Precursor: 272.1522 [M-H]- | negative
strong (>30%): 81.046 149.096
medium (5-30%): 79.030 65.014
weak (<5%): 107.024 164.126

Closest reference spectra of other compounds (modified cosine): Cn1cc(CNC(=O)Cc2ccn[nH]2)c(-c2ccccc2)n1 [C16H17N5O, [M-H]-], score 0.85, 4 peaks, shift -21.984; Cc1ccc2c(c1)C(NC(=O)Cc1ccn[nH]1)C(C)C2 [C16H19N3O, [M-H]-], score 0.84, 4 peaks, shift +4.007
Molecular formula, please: C14H19N5O
Which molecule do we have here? N-(3-cyclopentyl-1-methyl-1H-pyrazol-5-yl)-2-(1H-pyrazol-5-yl)acetamide
What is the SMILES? C1CCCC1c1cc(NC(=O)Cc2ccn[nH]2)n(C)n1
Which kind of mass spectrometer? Bruker timsTOF Pro 2
Energy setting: 60 eV
CCS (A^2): 172.7
